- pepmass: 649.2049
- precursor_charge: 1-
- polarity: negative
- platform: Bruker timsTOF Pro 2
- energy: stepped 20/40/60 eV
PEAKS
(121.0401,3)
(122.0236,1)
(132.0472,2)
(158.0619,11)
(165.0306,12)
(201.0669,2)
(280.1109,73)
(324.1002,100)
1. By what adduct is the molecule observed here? [2M-H]-
2. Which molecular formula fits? C17H15N3O4
3. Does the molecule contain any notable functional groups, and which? carboxylic acid; amide; lactam; benzene ring; pyridine
4. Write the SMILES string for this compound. CC(NC(=O)c1ccc(C(=O)O)nc1)c1ccc2c(c1)CC(=O)N2
